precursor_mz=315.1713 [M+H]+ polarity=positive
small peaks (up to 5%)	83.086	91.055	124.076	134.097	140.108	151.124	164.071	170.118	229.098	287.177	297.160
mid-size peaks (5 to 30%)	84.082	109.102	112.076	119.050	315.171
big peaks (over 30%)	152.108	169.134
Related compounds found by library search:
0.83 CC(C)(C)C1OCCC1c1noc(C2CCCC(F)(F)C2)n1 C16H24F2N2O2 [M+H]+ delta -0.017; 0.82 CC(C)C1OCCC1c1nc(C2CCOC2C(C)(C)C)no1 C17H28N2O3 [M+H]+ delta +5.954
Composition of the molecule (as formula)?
C18H22N2O3
Formula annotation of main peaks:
169.134 C9H17N2O+; 151.124 C9H15N2+; 119.050 C8H7O+; 109.102 C8H13+; 91.055 C7H7+
Which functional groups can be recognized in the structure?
benzene ring
Annotation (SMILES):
CC(C)(C)C1OCCC1c1noc(C2Cc3ccccc3O2)n1
Which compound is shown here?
rac-3-[(2R,3S)-2-tert-butyloxolan-3-yl]-5-(2,3-dihydro-1-benzofuran-2-yl)-1,2,4-oxadiazole
MS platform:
Bruker timsTOF Pro 2
Collision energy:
20 eV
Collision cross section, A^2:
173.4
